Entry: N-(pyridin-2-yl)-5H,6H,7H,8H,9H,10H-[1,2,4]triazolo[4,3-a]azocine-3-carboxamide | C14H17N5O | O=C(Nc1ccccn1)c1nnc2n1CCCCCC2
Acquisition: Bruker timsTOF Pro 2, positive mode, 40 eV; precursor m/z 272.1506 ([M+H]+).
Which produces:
strong (>30%): 121.040 [C6H5N2O+] 152.119 [C8H14N3+]
medium (5-30%): 78.034 [C5H4N+] 96.056 [C4H6N3+] 110.072 [C5H8N3+]
weak (<5%): 82.040 [C3H4N3+]
